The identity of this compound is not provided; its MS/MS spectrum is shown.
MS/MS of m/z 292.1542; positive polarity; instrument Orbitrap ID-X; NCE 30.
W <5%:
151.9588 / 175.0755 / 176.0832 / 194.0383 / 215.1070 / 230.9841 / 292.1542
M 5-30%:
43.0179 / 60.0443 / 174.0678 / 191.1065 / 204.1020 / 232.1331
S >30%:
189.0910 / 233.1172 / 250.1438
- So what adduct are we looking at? [M+H]+
- Identify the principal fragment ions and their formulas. 250.1438 C14H20NO3+; 233.1172 C14H17O3+; 191.1065 C12H15O2+; 189.0910 C12H13O2+; 43.0179 C2H3O+
- Neutral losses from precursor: C2H2O (ketene) to 250.1438
- Give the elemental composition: C16H21NO4
- Index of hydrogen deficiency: 7
- Structural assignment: COc1ccc(OC)c2c1CCC(NC(C)=O)(C(C)=O)C2
